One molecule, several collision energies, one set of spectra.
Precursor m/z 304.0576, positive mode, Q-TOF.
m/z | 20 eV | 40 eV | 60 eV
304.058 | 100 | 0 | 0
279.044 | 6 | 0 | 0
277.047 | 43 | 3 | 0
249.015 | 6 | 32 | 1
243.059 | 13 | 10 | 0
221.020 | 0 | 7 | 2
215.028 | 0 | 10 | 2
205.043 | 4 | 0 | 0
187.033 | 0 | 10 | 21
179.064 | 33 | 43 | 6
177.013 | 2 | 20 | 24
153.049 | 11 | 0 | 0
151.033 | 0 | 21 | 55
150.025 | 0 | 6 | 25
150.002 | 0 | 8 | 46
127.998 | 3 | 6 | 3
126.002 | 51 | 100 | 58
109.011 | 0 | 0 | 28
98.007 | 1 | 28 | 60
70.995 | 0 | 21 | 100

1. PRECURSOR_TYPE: [M+H]+
2. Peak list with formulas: 187.033 C10H7N2S+, 179.064 C9H11N2S+, 177.013 C8H5N2OS+, 153.049 C7H9N2S+, 151.033 C7H7N2S+, 150.025 C7H6N2S+, 150.002 C7H4NOS+, 126.002 C5H4NOS+
3. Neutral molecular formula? C14H13N3OS2
4. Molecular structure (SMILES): CCN(C(=O)c1scnc1C)c1nc2ccccc2s1
